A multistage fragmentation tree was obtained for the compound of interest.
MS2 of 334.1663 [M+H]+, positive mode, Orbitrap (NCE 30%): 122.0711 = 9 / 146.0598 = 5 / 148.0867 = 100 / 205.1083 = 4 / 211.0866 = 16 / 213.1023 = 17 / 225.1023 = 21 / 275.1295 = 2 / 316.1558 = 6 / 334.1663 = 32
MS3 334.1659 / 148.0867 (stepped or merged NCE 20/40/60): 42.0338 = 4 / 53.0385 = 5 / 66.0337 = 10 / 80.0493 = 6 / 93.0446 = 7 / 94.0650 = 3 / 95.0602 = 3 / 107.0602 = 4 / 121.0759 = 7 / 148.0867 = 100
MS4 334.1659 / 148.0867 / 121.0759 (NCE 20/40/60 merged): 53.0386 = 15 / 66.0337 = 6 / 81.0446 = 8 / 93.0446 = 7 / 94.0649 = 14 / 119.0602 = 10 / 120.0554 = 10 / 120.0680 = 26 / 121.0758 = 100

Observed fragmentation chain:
C19H20N5O+, minus C11H10N2O gives C8H10N3+, minus CHN gives C7H9N2+
- Provide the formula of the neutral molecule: C19H19N5O
- Structural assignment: Cc1ccc(N2CC(N(C)C(=O)c3nccc4ccccc34)C2)nn1
